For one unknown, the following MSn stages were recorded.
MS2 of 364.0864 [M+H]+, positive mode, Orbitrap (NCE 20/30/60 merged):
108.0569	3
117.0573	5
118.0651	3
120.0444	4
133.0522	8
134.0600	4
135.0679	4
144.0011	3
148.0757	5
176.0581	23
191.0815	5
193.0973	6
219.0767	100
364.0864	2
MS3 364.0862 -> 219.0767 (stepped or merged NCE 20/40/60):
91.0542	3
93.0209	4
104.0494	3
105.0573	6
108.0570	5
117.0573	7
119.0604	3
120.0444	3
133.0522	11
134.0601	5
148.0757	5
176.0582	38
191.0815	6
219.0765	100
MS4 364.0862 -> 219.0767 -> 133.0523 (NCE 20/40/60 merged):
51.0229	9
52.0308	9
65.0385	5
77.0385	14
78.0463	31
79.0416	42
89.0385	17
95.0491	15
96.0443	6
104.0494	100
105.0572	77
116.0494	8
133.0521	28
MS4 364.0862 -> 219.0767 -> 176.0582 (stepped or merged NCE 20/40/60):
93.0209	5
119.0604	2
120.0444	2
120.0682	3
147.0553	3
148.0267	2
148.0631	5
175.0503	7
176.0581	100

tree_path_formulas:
C17H16ClFN3O3+ -(C6H5ClFN)-> C11H11N2O3+ -(C3H4NO2)-> C8H7NO+
C17H16ClFN3O3+ -(C6H5ClFN)-> C11H11N2O3+ -(C2H3O)-> C9H8N2O2+
Q: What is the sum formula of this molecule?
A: C17H15ClFN3O3
Q: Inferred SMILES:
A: COc1ccc(C(=O)Nc2cccc(F)c2Cl)cc1N1CCNC1=O
